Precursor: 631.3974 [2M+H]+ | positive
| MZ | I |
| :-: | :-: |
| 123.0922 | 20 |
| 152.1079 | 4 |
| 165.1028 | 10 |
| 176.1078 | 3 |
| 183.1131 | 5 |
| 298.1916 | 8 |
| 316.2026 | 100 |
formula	C18H25N3O2
fragments	316.2026 C18H26N3O2+; 298.1916 C18H24N3O+; 176.1078 C11H14NO+; 165.1028 C9H13N2O+; 152.1079 C9H14NO+; 123.0922 C7H11N2+
rdbe	8
smiles	Cc1n[nH]c(C)c1C(C)CC(=O)NCC(O)Cc1ccccc1
instrument	Bruker timsTOF Pro 2
collision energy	40 eV
ccs	240.2
